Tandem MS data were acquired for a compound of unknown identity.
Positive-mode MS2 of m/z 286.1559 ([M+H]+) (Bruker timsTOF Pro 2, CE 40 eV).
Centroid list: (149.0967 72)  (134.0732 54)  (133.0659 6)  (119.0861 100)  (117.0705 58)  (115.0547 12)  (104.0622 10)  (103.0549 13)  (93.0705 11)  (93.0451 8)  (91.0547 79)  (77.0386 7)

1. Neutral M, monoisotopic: 285.1477
2. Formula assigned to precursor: C16H20N3O2+
3. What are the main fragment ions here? 149.0967 C10H13O+; 134.0732 C7H8N3+; 119.0861 C9H11+; 117.0705 C9H9+; 91.0547 C7H7+
4. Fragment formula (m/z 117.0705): C9H9+
5. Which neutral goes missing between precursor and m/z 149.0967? C6H7N3O
6. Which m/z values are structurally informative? 91.0547 = benzyl/tropylium; 77.0386 = phenyl
7. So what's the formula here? C16H19N3O2
8. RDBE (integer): 9
9. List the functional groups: amide; methoxy; benzene ring
10. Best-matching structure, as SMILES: COc1ccc(C)cc1CCNC(=O)c1cnc(C)cn1
